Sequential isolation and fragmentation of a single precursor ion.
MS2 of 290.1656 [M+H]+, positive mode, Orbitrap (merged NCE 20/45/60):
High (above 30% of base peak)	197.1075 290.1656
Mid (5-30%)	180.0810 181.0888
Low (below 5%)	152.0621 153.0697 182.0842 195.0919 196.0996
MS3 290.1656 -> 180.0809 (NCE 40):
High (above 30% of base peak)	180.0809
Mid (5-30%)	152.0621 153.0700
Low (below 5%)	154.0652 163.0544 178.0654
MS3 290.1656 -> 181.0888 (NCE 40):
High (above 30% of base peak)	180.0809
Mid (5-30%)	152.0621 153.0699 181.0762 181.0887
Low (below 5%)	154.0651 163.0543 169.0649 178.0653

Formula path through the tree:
C19H20N3+ -(C6H10N2)-> C13H10N+
C19H20N3+ -(C6H9N2)-> C13H11N+
1. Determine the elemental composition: C19H19N3
2. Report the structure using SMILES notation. Nc1ccc(C(c2ccc(N)cc2)c2ccc(N)cc2)cc1
